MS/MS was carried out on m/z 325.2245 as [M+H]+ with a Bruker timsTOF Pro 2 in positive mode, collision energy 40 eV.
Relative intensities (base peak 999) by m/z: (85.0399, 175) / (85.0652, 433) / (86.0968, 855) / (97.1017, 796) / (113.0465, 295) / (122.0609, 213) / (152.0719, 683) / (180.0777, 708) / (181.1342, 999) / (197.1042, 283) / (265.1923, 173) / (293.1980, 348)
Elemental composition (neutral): C16H28N4O3
Which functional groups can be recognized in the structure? amide; methoxy
Best-matching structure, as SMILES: COCCC(NC(=O)c1cn(C2CCOCC2)nn1)C(C)(C)C
What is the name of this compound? N-(1-methoxy-4,4-dimethylpentan-3-yl)-1-(oxan-4-yl)-1H-1,2,3-triazole-4-carboxamide
